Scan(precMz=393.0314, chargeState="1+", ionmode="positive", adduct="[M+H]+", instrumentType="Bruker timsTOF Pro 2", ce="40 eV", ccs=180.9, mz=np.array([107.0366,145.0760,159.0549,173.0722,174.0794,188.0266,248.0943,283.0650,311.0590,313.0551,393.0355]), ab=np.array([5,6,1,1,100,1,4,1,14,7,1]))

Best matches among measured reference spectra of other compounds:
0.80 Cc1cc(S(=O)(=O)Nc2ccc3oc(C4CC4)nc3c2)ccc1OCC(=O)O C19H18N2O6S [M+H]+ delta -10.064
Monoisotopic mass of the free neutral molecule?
392.0234
Identify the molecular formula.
C17H13ClN2O5S
Assign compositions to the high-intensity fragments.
174.0794 C10H10N2O+, 145.0760 C9H9N2+
Annotated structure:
O=C(O)c1ccc(S(=O)(=O)Nc2ccc3oc(C4CC4)nc3c2)cc1Cl
